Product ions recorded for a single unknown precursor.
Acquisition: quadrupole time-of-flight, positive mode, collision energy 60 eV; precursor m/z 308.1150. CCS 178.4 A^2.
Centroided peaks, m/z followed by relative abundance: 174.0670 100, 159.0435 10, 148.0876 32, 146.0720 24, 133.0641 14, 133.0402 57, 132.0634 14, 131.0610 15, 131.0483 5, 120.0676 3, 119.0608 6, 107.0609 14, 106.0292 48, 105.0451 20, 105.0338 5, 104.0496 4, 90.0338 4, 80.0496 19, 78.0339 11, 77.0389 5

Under [M+H]+, neutral M equals 308.1150 - 1.0073 = 307.1077 Da.
Filtering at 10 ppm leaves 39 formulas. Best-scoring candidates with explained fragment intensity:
C13H14FN5O3 -1.1 ppm, 96%
C16H13N5O2 +2.6 ppm, 96%
C14H18N3O3P -2.8 ppm, 96%
C15H18ClN3O2 -3.4 ppm, 96%
C11H14ClN9 +5.4 ppm, 96%
Both C16H13N5O2 and C11H14ClN9 annotate the same product ions, yet the formula is C16H13N5O2 (+2.6 ppm, RDBE 13).
Product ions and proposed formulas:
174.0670 C9H8N3O+, loss of C7H6N2O
148.0876 C8H10N3+, loss of C8H4N2O2
146.0720 C8H8N3+, loss of C8H6N2O2
133.0402 C7H5N2O+, loss of C9H9N3O
131.0610 C8H7N2+, loss of C8H7N3O2
119.0608 C7H7N2+, loss of C9H7N3O2
107.0609 C6H7N2+, loss of C10H7N3O2
105.0451 C6H5N2+, loss of C10H9N3O2
77.0389 C6H5+, loss of C10H9N5O2; phenyl
Explained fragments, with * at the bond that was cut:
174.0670 *C(=O)Nc1ccc2ncn(C)c2c1
148.0876 *Nc1ccc2ncn(C)c2c1
146.0720 *Nc1ccc2ncn(C)c2c1
133.0402 *c1cc(-c2ccco2)[nH]n1
Here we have 5-(furan-2-yl)-N-(1-methyl-1H-1,3-benzodiazol-6-yl)-1H-pyrazole-3-carboxamide, C16H13N5O2, whose SMILES is Cn1cnc2ccc(NC(=O)c3cc(-c4ccco4)[nH]n3)cc21.
